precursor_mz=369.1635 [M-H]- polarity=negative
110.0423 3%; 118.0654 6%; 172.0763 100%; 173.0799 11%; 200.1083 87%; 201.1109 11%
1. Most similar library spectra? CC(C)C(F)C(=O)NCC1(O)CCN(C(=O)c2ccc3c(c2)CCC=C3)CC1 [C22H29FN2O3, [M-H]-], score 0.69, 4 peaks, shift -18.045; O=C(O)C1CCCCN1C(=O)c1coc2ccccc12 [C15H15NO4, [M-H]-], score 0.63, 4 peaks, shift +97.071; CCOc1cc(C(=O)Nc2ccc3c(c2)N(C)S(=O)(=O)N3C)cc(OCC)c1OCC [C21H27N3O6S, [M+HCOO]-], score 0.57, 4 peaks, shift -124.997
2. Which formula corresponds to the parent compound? C21H23FN2O3
3. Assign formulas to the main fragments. 200.1083 C13H14NO-, 172.0763 C11H10NO-, 118.0654 C8H8N-
4. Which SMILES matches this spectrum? COC(=O)C1CCN(C(C(=O)Nc2ccc(F)cc2)c2ccccc2)CC1
5. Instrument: Bruker timsTOF Pro 2
6. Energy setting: 40 eV
7. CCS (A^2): 197.0
